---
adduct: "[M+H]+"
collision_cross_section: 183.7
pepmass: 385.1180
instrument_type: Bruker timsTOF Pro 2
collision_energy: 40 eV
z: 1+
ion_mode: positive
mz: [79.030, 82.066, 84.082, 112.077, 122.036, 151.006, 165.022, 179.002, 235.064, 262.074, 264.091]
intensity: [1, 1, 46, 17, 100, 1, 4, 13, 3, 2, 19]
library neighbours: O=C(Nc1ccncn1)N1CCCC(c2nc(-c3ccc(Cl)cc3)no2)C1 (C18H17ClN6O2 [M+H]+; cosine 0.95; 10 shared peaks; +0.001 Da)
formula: C18H17ClN6O2
fragments: 264.091 C13H15ClN3O+, 112.077 C6H10NO+, 84.082 C5H10N+
diagnostic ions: 84.082 = tetrahydropyridinium (piperidine type)
rdbe: 13
smiles: n1oc(C2CCCN(C(=O)Nc3cccnn3)C2)nc1-c1ccc(Cl)cc1
